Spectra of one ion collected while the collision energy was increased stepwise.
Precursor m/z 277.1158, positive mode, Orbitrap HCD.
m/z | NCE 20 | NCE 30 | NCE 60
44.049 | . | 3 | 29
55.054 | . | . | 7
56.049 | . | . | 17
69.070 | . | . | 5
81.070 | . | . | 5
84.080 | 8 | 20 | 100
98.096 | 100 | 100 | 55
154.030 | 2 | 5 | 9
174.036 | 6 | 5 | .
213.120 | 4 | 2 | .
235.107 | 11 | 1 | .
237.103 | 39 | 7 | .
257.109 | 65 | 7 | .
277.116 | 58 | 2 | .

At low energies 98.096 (C6H12N+) dominates the spectrum; 84.080 (C5H10N+) does so at high energies.
Ion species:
[M+H]+
So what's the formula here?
C12H15F3N2O2
Inferred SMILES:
O=C(O)c1cn(CC2CCCCN2)cc1C(F)(F)F
